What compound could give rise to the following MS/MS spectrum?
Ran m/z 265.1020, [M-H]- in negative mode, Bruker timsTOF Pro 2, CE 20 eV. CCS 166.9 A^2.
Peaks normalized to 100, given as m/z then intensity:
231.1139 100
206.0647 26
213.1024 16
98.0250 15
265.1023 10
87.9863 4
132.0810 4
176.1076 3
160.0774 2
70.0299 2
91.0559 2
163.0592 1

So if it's [M-H]-, the molecule itself is 265.1020 + 1.0073 = 266.1093 Da.
21 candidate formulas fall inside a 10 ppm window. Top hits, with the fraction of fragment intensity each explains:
C13H18N2O2S +1.4 ppm, 100%
C10H19FN2O3S -2.9 ppm, 97%
C8H19ClN6S +4.6 ppm, 78%
C13H18N2O2S is favoured by the fragmentation data (+1.4 ppm; RDBE 6).
Fragment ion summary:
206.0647 C11H12NOS-, loss of C2H5NO
132.0810 C9H10N-, loss of C4H7NO2S
87.9863 C2H2NOS-, loss of C11H15NO
Fragment-to-structure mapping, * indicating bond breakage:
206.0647 *SCC(=O)NC(C)c1ccc(C)cc1
132.0810 *NC(C)c1ccc(C)cc1
87.9863 *SCC(N)=O
The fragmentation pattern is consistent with Cc1ccc(C(C)NC(=O)CSCC(N)=O)cc1, formula C13H18N2O2S.
